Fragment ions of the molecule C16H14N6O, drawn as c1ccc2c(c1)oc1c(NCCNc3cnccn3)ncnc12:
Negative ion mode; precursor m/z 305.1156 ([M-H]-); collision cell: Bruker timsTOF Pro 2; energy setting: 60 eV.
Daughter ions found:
BIG PEAKS, 30-100%: 94.0414 [C4H4N3-] / 118.0302 / 184.0508 [C10H6N3O-]. MID-SIZE PEAKS, 5-30%: 157.0392. SMALL PEAKS, 0-5%: 90.0377 / 92.0258 [C4H2N3-] / 142.0297 / 142.0425 / 156.0538 / 171.0576 [C10H7N2O-] / 183.0431.
CCS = 174.8
